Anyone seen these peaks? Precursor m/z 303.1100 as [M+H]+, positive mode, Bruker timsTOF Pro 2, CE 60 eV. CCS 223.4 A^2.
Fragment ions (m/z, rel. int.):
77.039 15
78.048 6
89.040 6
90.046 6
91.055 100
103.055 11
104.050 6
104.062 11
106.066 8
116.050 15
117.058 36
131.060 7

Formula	C14H14N4O4
Groups	methoxy; benzene ring
Smiles	COCc1nn(Cc2nc(Cc3ccccc3)no2)c(=O)o1
